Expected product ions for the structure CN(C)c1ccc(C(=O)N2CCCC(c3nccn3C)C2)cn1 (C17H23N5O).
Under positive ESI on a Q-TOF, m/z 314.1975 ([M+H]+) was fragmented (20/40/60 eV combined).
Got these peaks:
79.0430 / 2
94.0660 / 12
106.0536 / 2
121.0767 / 3
149.0722 / 100
314.1982 / 42
